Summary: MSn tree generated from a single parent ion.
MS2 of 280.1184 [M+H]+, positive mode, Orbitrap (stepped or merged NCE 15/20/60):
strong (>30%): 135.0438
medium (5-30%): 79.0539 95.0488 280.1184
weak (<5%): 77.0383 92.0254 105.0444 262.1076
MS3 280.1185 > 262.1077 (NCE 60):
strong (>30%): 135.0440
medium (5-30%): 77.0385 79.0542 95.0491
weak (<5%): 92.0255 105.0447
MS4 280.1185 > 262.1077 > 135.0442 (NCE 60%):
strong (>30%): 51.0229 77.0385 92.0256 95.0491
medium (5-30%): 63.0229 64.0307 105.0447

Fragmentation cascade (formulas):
C14H18NO5+ -(H2O)-> C14H16NO4+ -(C6H9NO2)-> C8H7O2+
Question: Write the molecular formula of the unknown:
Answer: C14H17NO5
Question: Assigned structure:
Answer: COc1ccccc1C(=O)N1CCOCC1CC(=O)O
